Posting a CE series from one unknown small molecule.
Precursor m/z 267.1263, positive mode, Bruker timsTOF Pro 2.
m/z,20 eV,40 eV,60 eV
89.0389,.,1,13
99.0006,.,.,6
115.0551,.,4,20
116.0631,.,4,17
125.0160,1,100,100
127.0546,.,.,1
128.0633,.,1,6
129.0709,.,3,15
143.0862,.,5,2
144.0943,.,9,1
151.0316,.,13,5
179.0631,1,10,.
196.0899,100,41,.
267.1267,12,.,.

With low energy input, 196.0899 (C11H15ClN+) is the prominent product ion; with high energy input, 125.0160 (C7H6Cl+) is.
What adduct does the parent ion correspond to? [M+H]+
What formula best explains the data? C14H19ClN2O
Proposed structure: CC(N)C(=O)N1CCCC1Cc1ccccc1Cl
